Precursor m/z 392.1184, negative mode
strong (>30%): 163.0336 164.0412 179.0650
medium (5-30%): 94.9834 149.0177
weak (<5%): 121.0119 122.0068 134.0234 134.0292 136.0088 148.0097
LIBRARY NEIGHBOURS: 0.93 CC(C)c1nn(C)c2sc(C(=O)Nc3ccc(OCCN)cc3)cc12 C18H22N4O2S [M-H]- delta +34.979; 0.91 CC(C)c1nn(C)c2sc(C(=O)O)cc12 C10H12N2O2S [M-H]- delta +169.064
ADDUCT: [M-H]-
FORMULA: C20H19N5O2S
PRECURSOR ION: C20H18N5O2S-
FRAGMENTS: 179.0650 C9H11N2S-; 164.0412 C8H8N2S-; 163.0336 C8H7N2S-; 149.0177 C7H5N2S-; 148.0097 C7H4N2S-
RDBE: 14
SMILES: CC(C)c1nn(C)c2sc(C(=O)Nc3cccc(Oc4cccnn4)c3)cc12
INSTRUMENT: Bruker timsTOF Pro 2
COLLISION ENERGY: 60 eV
CCS: 206.8
